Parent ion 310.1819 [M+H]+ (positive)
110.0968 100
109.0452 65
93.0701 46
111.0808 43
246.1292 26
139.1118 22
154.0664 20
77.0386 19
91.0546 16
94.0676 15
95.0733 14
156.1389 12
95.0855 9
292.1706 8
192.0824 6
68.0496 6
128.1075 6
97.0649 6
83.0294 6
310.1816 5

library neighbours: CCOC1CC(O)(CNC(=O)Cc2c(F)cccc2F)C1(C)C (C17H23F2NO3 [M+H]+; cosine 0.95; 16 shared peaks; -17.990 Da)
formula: C17H24FNO3
smiles: CCOC1CC(O)(CNC(=O)Cc2cccc(F)c2)C1(C)C
name: N-[(3-ethoxy-1-hydroxy-2,2-dimethylcyclobutyl)methyl]-2-(3-fluorophenyl)acetamide
instrument: Bruker timsTOF Pro 2
collision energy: stepped 20/40/60 eV
ccs: 172.9
